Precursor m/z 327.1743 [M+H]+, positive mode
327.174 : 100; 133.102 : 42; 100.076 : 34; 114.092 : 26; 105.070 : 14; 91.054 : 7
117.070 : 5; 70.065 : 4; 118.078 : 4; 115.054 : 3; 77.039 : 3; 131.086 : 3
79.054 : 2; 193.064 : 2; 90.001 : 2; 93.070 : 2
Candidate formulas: C16H24ClFN4 (-1.0 ppm), C16H26N2O3S (+1.9 ppm), C10H27N6O2PS (+5.0 ppm); 38 CHNOPSFCl formulas within 10 ppm
Empirical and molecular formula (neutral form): C16H26N2O3S
Annotated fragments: 133.102 C10H13+; 117.070 C9H9+; 114.092 C6H12NO+; 100.076 C5H10NO+; 70.065 C4H8N+
Structure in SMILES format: Cc1cc(C)c(C)c(S(=O)(=O)NCCN2CCOCC2)c1C
What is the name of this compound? 2,3,5,6-tetramethyl-N-[2-(morpholin-4-yl)ethyl]benzene-1-sulfonamide
Which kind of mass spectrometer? Bruker timsTOF Pro 2
Which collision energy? 20/40/60 eV combined
Collision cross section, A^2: 175.2
